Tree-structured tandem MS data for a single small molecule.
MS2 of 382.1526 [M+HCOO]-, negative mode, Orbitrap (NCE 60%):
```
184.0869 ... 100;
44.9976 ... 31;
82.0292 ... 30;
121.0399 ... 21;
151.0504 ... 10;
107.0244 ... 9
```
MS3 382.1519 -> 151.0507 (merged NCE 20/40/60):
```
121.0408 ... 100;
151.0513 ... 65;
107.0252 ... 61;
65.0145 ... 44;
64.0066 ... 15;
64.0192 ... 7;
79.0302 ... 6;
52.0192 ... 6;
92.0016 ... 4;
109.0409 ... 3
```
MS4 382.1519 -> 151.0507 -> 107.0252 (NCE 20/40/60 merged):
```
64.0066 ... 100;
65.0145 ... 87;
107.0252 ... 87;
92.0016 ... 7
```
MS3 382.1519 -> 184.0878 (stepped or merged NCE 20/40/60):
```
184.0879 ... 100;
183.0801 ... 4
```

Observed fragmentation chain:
C19H20N5O4- -(C12H13N3O2)-> C7H7N2O2- -(C2H4O)-> C5H3N2O-
C19H20N5O4- -(C8H10N2O4)-> C11H10N3-
Proposed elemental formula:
C18H19N5O2
Tentative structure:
O=C(NCCn1nc(-c2ccccn2)cc1C1CC1)c1cnoc1C
